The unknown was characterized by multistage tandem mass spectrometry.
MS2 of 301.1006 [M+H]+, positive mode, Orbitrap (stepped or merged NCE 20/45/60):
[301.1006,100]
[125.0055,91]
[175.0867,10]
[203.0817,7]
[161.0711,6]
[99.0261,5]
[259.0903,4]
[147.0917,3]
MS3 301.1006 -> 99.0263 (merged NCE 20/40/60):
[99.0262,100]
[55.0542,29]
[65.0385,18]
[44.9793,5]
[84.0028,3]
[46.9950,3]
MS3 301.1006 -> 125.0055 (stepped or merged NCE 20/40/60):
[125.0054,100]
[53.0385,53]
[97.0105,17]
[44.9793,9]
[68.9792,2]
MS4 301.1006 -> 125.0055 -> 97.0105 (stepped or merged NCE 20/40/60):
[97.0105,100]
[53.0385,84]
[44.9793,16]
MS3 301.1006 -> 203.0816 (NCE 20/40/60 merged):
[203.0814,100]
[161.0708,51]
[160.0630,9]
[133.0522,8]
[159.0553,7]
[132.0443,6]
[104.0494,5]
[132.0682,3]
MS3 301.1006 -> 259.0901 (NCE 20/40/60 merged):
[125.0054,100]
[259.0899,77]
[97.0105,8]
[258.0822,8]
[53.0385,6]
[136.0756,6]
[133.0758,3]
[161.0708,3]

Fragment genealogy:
C16H17N2O2S+ -(C11H10N2O2)-> C5H7S+
C16H17N2O2S+ -(C10H12N2O)-> C6H5OS+ -(CO)-> C5H5S+
C16H17N2O2S+ -(C5H6S)-> C11H11N2O2+
C16H17N2O2S+ -(C2H2O)-> C14H15N2OS+
1. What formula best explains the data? C16H16N2O2S
2. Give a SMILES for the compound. Cc1ccsc1C(=O)Nc1ccc2c(c1)CCC(=O)N2C
